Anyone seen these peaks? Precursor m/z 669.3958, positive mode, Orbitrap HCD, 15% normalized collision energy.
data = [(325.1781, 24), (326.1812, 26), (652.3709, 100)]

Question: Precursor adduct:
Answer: [M+NH4]+
Question: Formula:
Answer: C34H53NO11
Question: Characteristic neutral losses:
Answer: H3N (ammonia from the adduct) to 652.3709
Question: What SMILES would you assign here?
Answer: C=CCN1CCC23c4c5ccc(O)c4OC2C(OCCOCCOCCOCCOCCOCCOCCOC)CCC3(O)C1C5
Question: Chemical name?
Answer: Naloxegol
